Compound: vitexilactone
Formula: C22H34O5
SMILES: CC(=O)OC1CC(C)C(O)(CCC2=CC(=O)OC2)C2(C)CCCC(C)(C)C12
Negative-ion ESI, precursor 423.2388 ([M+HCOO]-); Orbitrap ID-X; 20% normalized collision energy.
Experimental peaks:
44.9978 1.000 [CHO2-], 59.0135 0.345 [C2H3O2-], 317.2107 0.023 [C20H29O3-]
